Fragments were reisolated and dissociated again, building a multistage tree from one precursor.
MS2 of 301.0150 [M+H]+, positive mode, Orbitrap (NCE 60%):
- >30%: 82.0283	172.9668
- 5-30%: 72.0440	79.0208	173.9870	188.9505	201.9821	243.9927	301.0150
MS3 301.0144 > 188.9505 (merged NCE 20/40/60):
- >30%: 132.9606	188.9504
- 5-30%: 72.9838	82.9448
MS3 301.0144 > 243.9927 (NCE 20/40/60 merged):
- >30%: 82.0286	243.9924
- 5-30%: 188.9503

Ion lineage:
C12H11Cl2N2O3+ -(C2H3NO)-> C10H8Cl2NO2+
formula: C12H10Cl2N2O3
smiles: Cn1c(Oc2cccc(Cl)c2Cl)cc(=O)n(C)c1=O
